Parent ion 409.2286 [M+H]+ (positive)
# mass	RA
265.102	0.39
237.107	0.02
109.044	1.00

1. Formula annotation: C25H29FN2O2
2. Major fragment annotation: 265.102 C18H14FO+, 109.044 C7H6F+
3. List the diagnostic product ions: 109.044 = fluorobenzyl
4. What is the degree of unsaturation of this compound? 12
5. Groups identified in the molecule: secondary amine; tertiary amine; benzene ring; morpholine; aryl fluoride
6. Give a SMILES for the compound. c12ccccc1ccc(OCc1ccc(F)cc1)c2CNCCCN1CCOCC1
7. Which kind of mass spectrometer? Orbitrap ID-X
8. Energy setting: NCE 30%
